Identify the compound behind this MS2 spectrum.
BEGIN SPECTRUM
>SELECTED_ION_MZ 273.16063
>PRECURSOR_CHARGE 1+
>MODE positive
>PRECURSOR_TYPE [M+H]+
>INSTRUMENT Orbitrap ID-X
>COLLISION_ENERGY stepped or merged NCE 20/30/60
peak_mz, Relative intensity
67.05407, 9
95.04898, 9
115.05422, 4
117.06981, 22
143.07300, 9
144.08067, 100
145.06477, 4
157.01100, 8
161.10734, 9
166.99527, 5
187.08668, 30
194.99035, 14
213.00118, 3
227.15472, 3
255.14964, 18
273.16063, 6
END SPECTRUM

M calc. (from [M+H]+): 273.16063 - 1.0073 = 272.1534 Da
A 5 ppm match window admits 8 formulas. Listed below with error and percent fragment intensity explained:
C8H22ClFN6O +2.2 ppm, 19%
C7H22FN6O2P +2.8 ppm, 77%
C16H20N2O2 +3.2 ppm, 88%
C16H20N2O2 is favoured by the fragmentation data (+3.2 ppm; RDBE 8).
Key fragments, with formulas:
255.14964 C16H19N2O+, loss of water (H2O)
187.08668 C11H11N2O+, loss of C5H10O
144.08067 C10H10N+, loss of C6H11NO2
143.07300 C10H9N+, loss of C6H12NO2
95.04898 C6H7O+, loss of C10H14N2O
Suggested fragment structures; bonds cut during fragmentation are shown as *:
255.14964 *C1(C(=O)NCCc2ccc3[nH]ccc3c2)CCCC1
187.08668 *C(=O)NCCc1ccc2[nH]ccc2c1
144.08067 *CCc1ccc2[nH]ccc2c1
143.07300 *CCc1ccc2[nH]ccc2c1
Result: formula C16H20N2O2, SMILES O=C(NCCc1ccc2[nH]ccc2c1)C1(O)CCCC1
A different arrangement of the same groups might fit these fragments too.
